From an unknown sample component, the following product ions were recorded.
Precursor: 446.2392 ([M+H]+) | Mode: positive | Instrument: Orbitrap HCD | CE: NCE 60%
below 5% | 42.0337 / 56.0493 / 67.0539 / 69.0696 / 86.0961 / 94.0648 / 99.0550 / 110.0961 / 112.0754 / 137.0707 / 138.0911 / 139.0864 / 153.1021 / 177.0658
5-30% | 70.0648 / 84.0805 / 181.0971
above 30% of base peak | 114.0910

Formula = C22H31N5O5
Smiles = COc1ccc(-c2noc(N3CCC(C(=O)NCCN4CCOCC4)CC3)n2)cc1OC
Name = 1-[3-(3,4-DIMETHOXYPHENYL)-1,2,4-OXADIAZOL-5-YL]-N-[2-(MORPHOLIN-4-YL)ETHYL]PIPERIDINE-4-CARBOXAMIDE
